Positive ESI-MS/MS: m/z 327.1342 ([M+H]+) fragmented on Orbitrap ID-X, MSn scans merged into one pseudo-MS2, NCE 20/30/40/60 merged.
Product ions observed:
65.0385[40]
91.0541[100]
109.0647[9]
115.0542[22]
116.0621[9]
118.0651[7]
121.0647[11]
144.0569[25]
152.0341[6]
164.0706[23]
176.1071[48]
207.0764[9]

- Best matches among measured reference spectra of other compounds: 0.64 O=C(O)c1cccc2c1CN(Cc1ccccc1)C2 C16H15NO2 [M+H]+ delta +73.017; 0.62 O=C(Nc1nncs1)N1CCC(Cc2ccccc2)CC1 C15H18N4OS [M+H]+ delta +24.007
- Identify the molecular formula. C18H18N2O4
- Which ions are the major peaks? 176.1071 C11H14NO+, 164.0706 C9H10NO2+, 144.0569 C10H8O+, 91.0541 C7H7+, 65.0385 C5H5+
- Annotation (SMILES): O=C(O)c1cncc(C(=O)N(Cc2ccccc2OC)C2CC2)c1
